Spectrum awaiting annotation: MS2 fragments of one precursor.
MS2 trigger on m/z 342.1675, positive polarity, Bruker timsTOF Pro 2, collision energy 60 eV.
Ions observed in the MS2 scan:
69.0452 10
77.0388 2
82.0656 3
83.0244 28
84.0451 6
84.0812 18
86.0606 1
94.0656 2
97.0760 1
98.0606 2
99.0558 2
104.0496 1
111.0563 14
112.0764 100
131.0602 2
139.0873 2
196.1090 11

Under [M+H]+, neutral M equals 342.1675 - 1.0073 = 341.1602 Da.
Of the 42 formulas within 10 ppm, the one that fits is C16H19N7O2 (+0.6 ppm, RDBE 11).
My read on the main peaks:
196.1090 C9H14N3O2+, loss of C7H6N4
112.0764 C6H10NO+, loss of C10H10N6O
111.0563 C5H7N2O+, loss of C11H13N5O
84.0812 C5H10N+, loss of C11H10N6O2
83.0244 C3H3N2O+, loss of C13H17N5O
Bond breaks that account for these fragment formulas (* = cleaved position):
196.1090 *CN1CC(C)OC(c2nc(C)no2)C1
112.0764 *CN1CC(*)OC(C)C1
111.0563 *CC(*)c1nc(C)no1
83.0244 *c1nc(C)no1
Assigned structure Cc1noc(C2CN(Cc3nnnn3-c3ccccc3)CC(C)O2)n1; molecular formula C16H19N7O2.
Stereochemistry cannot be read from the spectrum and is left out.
